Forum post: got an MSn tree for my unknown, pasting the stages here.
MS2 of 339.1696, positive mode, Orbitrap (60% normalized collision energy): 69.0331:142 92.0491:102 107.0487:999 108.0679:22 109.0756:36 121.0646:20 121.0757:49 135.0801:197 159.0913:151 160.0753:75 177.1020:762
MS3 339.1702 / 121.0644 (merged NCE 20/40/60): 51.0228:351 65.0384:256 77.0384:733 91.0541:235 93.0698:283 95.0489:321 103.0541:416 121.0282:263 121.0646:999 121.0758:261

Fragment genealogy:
C20H23N2O3+, minus C12H14N2O2 gives C8H9O+
Adduct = [M+H]+
Formula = C20H22N2O3
Smiles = CCOc1ccc(CC(=O)Nc2cccc(N3CCCC3=O)c2)cc1
